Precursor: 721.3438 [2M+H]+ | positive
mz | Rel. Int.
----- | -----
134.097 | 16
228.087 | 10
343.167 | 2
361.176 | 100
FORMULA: C19H24N2O5
RDBE: 9
SMILES: c1ccc(N2CC(C(=O)N3CCOC(CC(=O)O)C3)CC2=O)c(CC)c1
NAME: 2-{4-[1-(2-ethylphenyl)-5-oxopyrrolidine-3-carbonyl]morpholin-2-yl}acetic acid
INSTRUMENT: Bruker timsTOF Pro 2
COLLISION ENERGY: 40 eV
CCS: 262.5
